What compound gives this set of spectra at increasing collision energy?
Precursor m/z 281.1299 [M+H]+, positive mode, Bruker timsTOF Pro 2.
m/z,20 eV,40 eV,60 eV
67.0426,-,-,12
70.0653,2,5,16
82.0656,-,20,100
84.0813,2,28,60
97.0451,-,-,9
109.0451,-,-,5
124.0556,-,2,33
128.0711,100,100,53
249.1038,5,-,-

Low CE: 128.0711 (C6H10NO2+) most intense. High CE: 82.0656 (C5H8N+) most intense.
FORMULA	C14H17FN2O3
SMILES	O(C)C(=O)N1CCCC1C(=O)Nc1ccc(F)cc1C
